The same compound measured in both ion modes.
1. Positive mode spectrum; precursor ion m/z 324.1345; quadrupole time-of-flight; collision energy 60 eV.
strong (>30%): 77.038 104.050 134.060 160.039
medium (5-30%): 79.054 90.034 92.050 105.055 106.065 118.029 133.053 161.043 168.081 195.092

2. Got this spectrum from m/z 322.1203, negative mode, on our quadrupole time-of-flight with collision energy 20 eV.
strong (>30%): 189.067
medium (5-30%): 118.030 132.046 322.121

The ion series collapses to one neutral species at 323.1272 from 324.1345 as [M+H]+, 323.1276 from 322.1203 as [M-H]-.
Give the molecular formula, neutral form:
C18H17N3O3
Which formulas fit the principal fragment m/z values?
from the [M-H]- precursor, 189.067 C10H9N2O2-; 132.046 C8H6NO-; 118.030 C7H4NO-
Suggested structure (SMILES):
CCNC(=O)c1cccc(NC(=O)c2cc3nc(C)ccc3o2)c1
